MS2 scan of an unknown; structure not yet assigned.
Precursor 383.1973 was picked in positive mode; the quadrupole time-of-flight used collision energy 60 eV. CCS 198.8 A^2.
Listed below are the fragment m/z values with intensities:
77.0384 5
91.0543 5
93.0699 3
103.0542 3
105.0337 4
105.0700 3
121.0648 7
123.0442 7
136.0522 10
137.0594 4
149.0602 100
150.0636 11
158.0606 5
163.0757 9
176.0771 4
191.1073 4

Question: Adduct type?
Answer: [M+H]+
Question: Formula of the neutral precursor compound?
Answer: C22H26N2O4
Question: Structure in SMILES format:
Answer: c12cc(O)ccc1CCN(C(=O)NC(c1ccc3c(c1)OCCO3)C(C)C)C2
